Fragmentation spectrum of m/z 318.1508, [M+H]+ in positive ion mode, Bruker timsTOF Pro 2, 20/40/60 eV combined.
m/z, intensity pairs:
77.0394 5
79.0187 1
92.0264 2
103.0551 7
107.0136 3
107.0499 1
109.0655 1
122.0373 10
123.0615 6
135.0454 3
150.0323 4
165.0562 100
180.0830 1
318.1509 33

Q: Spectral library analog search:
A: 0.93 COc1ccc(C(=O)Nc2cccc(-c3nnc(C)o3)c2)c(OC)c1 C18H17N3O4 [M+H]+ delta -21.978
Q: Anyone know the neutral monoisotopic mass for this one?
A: 317.1427
Q: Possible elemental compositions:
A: C12H26Cl2FN3O (-0.5 ppm), C18H20FNO3 (+2.5 ppm), C11H17F2N7O2 (+7.4 ppm), C13H23N3O4S (+8.2 ppm), C11H25F2N3OS2 (+8.9 ppm); 37 CHNOPSFCl formulas within 10 ppm
Q: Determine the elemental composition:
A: C18H20FNO3
Q: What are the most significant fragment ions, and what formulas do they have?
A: 165.0562 C9H9O3+, 123.0615 C8H8F+
Q: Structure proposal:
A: COc1ccc(C(=O)N(C)CCc2ccccc2F)c(OC)c1
Q: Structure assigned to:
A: N-[2-(2-fluorophenyl)ethyl]-2,4-dimethoxy-N-methylbenzamide
